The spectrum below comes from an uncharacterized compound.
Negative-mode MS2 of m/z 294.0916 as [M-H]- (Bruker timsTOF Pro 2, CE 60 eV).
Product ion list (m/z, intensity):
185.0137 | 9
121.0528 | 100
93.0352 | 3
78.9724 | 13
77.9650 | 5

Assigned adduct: [M-H]-. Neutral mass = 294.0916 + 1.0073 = 295.0989 Da.
Only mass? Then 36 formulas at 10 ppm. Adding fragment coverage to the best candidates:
C13H17N3O3S -0.6 ppm, 100%
C10H18FN3O4S -4.5 ppm, 100%
C11H22NO4PS -6.2 ppm, 100%
C12H22ClNO3S -6.8 ppm, 100%
Tied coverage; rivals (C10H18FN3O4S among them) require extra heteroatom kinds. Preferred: C13H17N3O3S, -0.6 ppm, RDBE 7.
The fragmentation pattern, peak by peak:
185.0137 C7H7NO3S-, loss of C6H9N2
78.9724 HNO2S-, loss of C13H15N2O
77.9650 NO2S-, loss of C13H16N2O
Candidate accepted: COc1ccc(S(=O)(=O)NC(C)c2cc[nH]n2)c(C)c1, C13H17N3O3S.
